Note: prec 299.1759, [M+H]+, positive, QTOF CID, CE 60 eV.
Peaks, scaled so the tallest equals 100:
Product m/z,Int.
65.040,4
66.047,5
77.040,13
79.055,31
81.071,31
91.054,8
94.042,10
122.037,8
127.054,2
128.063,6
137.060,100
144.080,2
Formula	C18H22N2O2
Smiles	CCc1oc(C(=O)N2CC(N)C(c3ccccc3)C2)cc1C
